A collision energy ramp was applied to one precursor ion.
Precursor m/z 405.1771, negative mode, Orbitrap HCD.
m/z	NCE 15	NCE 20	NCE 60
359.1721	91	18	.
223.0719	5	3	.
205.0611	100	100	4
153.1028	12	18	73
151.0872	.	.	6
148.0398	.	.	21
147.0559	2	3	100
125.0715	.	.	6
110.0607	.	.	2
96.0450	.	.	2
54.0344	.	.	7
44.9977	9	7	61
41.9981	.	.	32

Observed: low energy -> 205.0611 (C10H9N2O3-) base peak; high energy -> 147.0559 (C8H7N2O-) base peak.
adduct: [M+HCOO]-
fragments: 359.1721 C18H23N4O4-, 205.0611 C10H9N2O3-, 153.1028 C8H13N2O-, 148.0398 C8H6NO2-, 147.0559 C8H7N2O-, 41.9981 CNO-
formula: C18H24N4O4
smiles: NC(=O)COc1cccc(CNC(=O)N2CCCC2C(=O)NC2CC2)c1
